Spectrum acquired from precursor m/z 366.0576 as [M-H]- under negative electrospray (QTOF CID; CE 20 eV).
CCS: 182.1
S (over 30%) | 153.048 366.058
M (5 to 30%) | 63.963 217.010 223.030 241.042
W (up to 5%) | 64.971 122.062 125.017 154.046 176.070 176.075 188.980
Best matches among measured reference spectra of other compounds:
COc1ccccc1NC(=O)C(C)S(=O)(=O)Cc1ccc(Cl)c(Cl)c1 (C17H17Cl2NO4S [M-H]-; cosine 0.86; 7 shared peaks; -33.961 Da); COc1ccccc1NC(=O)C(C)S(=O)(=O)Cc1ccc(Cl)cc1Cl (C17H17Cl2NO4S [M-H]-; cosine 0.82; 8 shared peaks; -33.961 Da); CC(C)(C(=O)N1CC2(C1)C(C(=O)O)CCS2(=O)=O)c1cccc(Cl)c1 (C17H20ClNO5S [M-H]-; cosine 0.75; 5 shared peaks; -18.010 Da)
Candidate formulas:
C17H18ClNO4S (+1.0 ppm), C21H12F3NS (+1.7 ppm), C9H17Cl2F2N5O4 (+6.3 ppm), C10H17N5O6S2 (+7.8 ppm); 137 CHNOPSFCl formulas within 10 ppm
Candidate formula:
C17H18ClNO4S
Fragmentation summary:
217.010 C9H10ClO2S-; 63.963 O2S-
Output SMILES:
COc1ccccc1NC(=O)C(C)S(=O)(=O)Cc1cccc(Cl)c1
What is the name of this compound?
2-[(3-chlorophenyl)methanesulfonyl]-N-(2-methoxyphenyl)propanamide
